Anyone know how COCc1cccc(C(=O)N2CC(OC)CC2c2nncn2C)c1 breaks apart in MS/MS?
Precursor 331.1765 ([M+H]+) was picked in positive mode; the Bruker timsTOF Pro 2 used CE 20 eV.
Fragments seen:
- strong: 149.0605 [C9H9O2+] / 331.1770 [C17H23N4O3+]
- medium: 248.1291 [C14H18NO3+] / 232.1088 / 299.1510 [C16H19N4O2+]
- weak: 267.1250 [C15H15N4O+] / 222.1131 [C12H16NO3+]
